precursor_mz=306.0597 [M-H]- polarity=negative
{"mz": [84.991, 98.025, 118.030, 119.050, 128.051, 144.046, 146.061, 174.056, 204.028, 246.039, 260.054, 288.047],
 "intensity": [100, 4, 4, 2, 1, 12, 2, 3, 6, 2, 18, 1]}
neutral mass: 307.0668
formula: C12H12F3NO5
fragments: 260.054 C11H9F3NO3-; 204.028 C8H5F3NO2-; 174.056 C10H8NO2-; 144.046 C9H6NO-; 118.030 C7H4NO-; 98.025 C4H4NO2-; 84.991 CF3O-
smiles: CC(O)(CNC(=O)c1cccc(OC(F)(F)F)c1)C(=O)O
instrument: Bruker timsTOF Pro 2
collision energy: 40 eV
ccs: 165.1
